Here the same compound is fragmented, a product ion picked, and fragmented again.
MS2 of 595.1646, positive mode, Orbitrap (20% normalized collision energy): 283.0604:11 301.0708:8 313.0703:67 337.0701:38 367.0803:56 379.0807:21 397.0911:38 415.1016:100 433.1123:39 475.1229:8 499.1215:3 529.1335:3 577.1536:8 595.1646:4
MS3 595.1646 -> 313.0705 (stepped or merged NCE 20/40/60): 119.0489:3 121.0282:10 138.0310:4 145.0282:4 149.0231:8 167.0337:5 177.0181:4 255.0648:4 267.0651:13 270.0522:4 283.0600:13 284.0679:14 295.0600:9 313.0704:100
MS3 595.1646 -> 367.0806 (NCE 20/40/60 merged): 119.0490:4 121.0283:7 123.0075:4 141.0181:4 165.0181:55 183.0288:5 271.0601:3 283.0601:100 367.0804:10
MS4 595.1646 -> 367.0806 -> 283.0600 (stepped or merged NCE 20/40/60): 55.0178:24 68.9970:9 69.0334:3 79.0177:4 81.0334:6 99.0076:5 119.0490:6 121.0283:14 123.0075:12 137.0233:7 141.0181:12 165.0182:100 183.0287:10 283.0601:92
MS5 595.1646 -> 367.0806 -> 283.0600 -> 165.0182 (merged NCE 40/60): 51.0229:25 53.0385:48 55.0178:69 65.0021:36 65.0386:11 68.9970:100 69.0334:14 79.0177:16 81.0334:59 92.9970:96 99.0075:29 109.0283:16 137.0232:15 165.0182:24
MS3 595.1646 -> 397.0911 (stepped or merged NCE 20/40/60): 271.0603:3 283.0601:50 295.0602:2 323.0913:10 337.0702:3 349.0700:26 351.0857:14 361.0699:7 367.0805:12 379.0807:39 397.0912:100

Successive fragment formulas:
C27H31O15+ -(C10H18O9)-> C17H13O6+
C27H31O15+ -(C7H16O8)-> C20H15O7+ -(C4H4O2)-> C16H11O5+
C27H31O15+ -(C6H14O7)-> C21H17O8+
The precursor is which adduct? [M+H]+
What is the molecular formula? C27H30O15
Compound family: Phenylpropanoids and polyketides > Flavonoids
SMILES: C1(O)C(O)C(CO)OC(Oc2cc3oc(-c4ccc(O)cc4)cc(=O)c3c(O)c2C2OC(CO)C(O)C(O)C2O)C1O
Q: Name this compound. Saponarin
Literature-reported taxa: Plagiomnium cuspidatum, Hordeum vulgare, Bryonia dioica, among others
